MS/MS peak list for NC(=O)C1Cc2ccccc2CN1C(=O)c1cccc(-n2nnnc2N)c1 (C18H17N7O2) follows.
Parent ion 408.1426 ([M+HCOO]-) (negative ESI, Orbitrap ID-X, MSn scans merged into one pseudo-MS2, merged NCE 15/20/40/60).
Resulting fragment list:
- high [30-100%]: 319.120	116.038
- mid [5-30%]: 362.136 [C18H16N7O2-]	302.094	276.115	274.099	160.052	142.041	117.046	41.998 [CNO-]	41.014 [CHN2-]
- low [0-5%]: 301.110	284.083	170.036	161.036	145.041 [C8H5N2O-]
